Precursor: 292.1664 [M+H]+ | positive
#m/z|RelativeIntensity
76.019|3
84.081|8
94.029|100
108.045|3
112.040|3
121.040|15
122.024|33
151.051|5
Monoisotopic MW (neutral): 291.1583. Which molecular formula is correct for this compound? C15H21N3O3. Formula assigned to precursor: C15H22N3O3+. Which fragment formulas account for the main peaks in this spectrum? 151.051 C7H7N2O2+; 122.024 C6H4NO2+; 121.040 C6H5N2O+; 108.045 C6H6NO+; 94.029 C5H4NO+; 84.081 C5H10N+; 76.019 C5H2N+. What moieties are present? amide; lactam; pyridine. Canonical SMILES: C1(C)C(=O)NCCCN1C(=O)c1ccc(OC(C)C)cn1. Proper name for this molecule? (3S)-3-methyl-4-[5-(propan-2-yloxy)pyridine-2-carbonyl]-1,4-diazepan-2-one. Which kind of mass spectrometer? Bruker timsTOF Pro 2. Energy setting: 60 eV. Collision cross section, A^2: 170.6.
